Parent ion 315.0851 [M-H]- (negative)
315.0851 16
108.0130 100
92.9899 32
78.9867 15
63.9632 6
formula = C13H20N2O3S2
fragments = 108.0130 C2H6NO2S-, 92.9899 CH3NO2S-, 78.9867 CH3O2S-
smiles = CNS(=O)(=O)CC(=O)NCc1cc2c(s1)CCCCC2
instrument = Bruker timsTOF Pro 2
collision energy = stepped 20/40/60 eV
ccs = 177.9
